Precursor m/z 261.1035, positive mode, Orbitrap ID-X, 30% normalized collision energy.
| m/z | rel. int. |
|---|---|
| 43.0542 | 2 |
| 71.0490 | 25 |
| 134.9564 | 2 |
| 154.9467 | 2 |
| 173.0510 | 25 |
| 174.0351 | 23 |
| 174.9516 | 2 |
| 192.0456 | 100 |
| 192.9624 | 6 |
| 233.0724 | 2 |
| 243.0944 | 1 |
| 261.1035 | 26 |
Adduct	[M+H]+
Formula	C14H13FN2O2
Smiles	O=C(NC1CCOC1)c1cc(F)cc2cccnc12
